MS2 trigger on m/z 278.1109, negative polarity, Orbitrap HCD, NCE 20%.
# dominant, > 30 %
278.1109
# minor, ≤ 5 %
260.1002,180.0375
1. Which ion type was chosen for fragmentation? [M-H]-
2. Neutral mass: 279.1183
3. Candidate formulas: C14H15F2N3O (-0.5 ppm), C8H17N5O6 (+1.1 ppm), C11H22ClN3OS (+3.5 ppm), C17H14FN3 (+3.6 ppm); 11 CHNOPSFCl formulas within 5 ppm
4. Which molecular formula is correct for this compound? C14H15F2N3O
5. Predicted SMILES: OC1CCC(Nc2cnc3cc(F)c(F)cc3n2)CC1
